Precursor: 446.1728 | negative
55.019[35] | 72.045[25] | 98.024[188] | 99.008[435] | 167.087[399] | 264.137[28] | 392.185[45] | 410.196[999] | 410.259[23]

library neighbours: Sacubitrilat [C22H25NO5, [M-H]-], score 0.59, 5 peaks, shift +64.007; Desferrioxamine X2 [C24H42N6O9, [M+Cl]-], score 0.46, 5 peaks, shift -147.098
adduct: [M+Cl]-
neutral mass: 411.2046
candidate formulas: C17H34FN3O3S2 (+2.0 ppm), C24H29NO5 (-2.9 ppm), C20H30F5NS (+3.6 ppm), C18H27F2N7S (+4.2 ppm); 40 CHNOPSFCl formulas within 5 ppm
formula: C24H29NO5
neutral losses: ClH (hydrogen chloride) to 410.196
class: Benzenoids > Benzene and substituted derivatives > Biphenyls and derivatives
smiles: CCOC(=O)C(C)CC(Cc1ccc(-c2ccccc2)cc1)NC(=O)CCC(=O)O
name: Sacubitril
instrument: Orbitrap ID-X
collision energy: NCE 15/20/60 merged
